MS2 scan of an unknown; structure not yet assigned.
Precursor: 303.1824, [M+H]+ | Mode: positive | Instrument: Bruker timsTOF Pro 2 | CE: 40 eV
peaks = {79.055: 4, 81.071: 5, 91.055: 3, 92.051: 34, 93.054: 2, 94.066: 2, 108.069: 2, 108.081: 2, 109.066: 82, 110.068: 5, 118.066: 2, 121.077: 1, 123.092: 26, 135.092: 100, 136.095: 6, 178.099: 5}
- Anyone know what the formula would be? C16H22N4O2
- Propose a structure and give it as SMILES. Cc1ccc(C(C)NC(=O)NCc2cccnc2N(C)C)o1
